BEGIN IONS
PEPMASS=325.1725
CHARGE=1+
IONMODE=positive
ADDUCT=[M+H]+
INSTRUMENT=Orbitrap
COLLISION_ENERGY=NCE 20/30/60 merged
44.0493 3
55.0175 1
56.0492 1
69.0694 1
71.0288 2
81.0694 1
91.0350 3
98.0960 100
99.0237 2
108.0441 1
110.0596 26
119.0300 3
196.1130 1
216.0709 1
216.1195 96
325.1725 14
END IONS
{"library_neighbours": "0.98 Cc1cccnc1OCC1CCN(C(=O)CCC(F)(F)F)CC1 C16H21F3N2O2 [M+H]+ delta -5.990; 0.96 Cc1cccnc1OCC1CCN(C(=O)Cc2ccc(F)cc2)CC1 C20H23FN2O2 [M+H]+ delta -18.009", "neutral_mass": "324.1649", "candidate_formulas": "C17H22F2N2O2 (+0.9 ppm), C14H23F3N2O3 (-2.6 ppm), C12H23ClF2N6 (+3.5 ppm), C12H22F6N2O (+4.9 ppm); 18 CHNOPSFCl formulas within 5 ppm", "formula": "C17H22F2N2O2", "smiles": "FC1(F)CC(C(=O)N2CCC(COc3ccncc3C)CC2)C1"}
